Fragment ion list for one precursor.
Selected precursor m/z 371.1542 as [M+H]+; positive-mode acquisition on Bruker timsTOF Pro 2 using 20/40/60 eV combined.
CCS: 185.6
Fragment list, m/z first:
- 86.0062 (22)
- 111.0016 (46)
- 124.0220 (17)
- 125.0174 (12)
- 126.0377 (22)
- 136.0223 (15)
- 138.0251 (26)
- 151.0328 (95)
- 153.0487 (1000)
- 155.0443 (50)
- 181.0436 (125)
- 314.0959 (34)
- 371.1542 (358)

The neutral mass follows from [M+H]+ as 371.1542 - 1.0073 = 370.1469 Da.
Formula: C19H22N4O2S, +1.6 ppm, RDBE 11 (one of 91 candidates at 10 ppm).
Annotated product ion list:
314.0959 C16H16N3O2S+, loss of C3H7N
181.0436 C8H9N2OS+, loss of C11H14N2O
153.0487 C7H9N2S+, loss of C12H14N2O2
151.0328 C7H7N2S+, loss of C12H16N2O2
111.0016 C4H3N2S+, loss of C15H20N2O2
We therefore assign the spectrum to O=C(NC1CC1)c1cccc(CNC(=O)C2CCCN2c2nccs2)c1, a compound of formula C19H22N4O2S.
